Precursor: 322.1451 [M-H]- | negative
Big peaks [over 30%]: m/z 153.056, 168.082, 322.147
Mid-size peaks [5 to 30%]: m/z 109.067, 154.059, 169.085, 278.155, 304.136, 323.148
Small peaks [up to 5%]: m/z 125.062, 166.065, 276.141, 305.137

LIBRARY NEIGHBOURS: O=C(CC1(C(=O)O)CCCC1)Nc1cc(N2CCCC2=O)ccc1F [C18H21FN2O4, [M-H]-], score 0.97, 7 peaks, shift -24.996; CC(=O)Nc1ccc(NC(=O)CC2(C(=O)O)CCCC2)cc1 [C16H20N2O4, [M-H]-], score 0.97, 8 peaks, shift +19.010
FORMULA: C20H21NO3
SMILES: O=C(O)C1CCCCC1C(=O)Nc1ccccc1-c1ccccc1
NAME: 2-[([1,1'-biphenyl]-2-ylamino)carbonyl]cyclohexanecarboxylic acid
INSTRUMENT: Bruker timsTOF Pro 2
COLLISION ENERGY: 20 eV
CCS: 178.2
